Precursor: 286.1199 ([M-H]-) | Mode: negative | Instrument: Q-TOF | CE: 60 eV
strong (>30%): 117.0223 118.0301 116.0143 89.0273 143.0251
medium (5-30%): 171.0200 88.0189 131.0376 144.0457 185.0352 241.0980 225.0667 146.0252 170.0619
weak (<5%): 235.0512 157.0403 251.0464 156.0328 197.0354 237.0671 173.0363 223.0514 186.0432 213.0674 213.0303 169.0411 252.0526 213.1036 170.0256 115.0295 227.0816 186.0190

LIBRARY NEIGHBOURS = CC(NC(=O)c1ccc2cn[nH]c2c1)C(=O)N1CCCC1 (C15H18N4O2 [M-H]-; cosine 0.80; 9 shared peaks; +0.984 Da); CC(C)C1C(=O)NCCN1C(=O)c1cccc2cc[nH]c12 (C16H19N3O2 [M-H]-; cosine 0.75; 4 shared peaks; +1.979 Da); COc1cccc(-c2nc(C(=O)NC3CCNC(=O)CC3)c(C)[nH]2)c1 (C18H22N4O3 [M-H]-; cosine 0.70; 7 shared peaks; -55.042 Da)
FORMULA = C15H17N3O3
FRAGMENTS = 118.0301 C7H4NO-, 117.0223 C7H3NO-, 116.0143 C7H2NO-
SMILES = CC1CCN(C(=O)c2ccc(C#N)c(O)c2)C(C(N)=O)C1
NAME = 1-(4-cyano-3-hydroxybenzoyl)-4-methylpiperidine-2-carboxamide
